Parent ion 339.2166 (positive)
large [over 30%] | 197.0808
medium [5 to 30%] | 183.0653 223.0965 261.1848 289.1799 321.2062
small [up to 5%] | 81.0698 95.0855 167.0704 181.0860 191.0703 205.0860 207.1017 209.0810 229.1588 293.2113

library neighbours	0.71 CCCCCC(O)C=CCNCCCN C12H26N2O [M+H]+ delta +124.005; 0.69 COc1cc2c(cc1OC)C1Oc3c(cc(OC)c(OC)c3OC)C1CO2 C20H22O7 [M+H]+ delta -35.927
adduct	[M+H]+
formula	C19H30O5
rdbe	5
smiles	COC1=C(OC)C(=O)C(CCCCCCCCCCO)=C(C)C1=O
name	idebenone
instrument	Orbitrap ID-X
collision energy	NCE 20
